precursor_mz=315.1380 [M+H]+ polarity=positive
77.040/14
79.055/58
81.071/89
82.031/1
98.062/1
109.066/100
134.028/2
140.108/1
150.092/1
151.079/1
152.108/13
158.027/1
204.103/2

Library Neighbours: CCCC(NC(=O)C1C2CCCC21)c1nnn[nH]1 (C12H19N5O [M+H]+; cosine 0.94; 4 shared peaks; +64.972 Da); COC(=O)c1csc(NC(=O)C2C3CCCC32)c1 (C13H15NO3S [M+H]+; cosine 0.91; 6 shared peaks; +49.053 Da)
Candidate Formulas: C15H18N6S (-2.0 ppm), C14H22N2O4S (+2.2 ppm), C12H24F2N2OS2 (+2.9 ppm); 47 CHNOPSFCl formulas within 10 ppm
Formula: C14H22N2O4S
Smiles: CNC(=O)CC1CS(=O)(=O)CCN1C(=O)C#CC(C)(C)C
Instrument: Bruker timsTOF Pro 2
Collision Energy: 40 eV
Ccs: 181.1
